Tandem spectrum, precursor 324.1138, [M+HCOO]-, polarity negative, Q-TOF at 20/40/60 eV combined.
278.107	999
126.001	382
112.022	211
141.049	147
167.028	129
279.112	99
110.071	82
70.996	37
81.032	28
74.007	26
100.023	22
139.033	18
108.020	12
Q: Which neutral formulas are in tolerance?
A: C12H17N5OS (+0.8 ppm), C10H19FN3O3P (+2.8 ppm), C14H18ClN3O (+6.3 ppm), C13H18N3O2P (+6.9 ppm); 20 CHNOPSFCl formulas within 10 ppm
Q: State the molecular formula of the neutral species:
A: C12H17N5OS
Q: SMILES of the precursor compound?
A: CCn1cc(NC(=O)NCc2sc(C)nc2C)cn1
